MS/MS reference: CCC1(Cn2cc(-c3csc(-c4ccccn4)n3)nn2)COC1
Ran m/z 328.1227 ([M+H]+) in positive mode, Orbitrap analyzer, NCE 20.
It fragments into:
high, 30-100%:
328.122 [C16H18N5OS+]
mid, 5-30%:
43.018 [C2H3O+],57.033 [C3H5O+],69.070 [C5H9+],99.080 [C6H11O+],175.032,202.020,202.043 [C10H8N3S+],216.059 [C11H10N3S+],243.095,253.079
low, 0-5%:
270.106
